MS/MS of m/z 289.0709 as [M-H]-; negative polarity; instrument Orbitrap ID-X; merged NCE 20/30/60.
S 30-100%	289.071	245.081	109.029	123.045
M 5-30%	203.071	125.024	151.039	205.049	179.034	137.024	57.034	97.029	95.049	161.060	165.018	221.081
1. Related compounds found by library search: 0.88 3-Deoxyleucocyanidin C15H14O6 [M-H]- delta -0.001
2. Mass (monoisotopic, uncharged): 290.0790
3. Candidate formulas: C10H15ClN4O4 (0.0 ppm), C15H14O6 (-3.0 ppm), C6H13F3N6O2S (+3.1 ppm), C7H16ClFN4O5 (-4.0 ppm), C11H16ClFN4S (+4.7 ppm); 23 CHNOPSFCl formulas within 5 ppm
4. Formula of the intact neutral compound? C15H14O6
5. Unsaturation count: 9
6. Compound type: Phenylpropanoids and polyketides > Flavonoids > Flavans
7. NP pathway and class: Shikimates and Phenylpropanoids; Flavonoids
8. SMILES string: Oc1cc(O)c2c(c1)OC(c1ccc(O)c(O)c1)C(O)C2
